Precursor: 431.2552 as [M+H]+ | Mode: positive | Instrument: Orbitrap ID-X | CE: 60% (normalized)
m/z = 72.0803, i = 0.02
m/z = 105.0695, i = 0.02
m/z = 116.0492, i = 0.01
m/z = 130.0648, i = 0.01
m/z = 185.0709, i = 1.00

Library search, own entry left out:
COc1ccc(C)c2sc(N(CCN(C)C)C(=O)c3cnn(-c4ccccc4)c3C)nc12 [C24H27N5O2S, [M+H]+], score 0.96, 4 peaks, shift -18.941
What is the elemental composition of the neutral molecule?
C25H30N6O
Assign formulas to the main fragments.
185.0709 C11H9N2O+
Report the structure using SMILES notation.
c1ccccc1-n1ncc(C(=O)N2CC3CN(c4ccc(C(C)(C)C)nn4)CC3C2)c1C
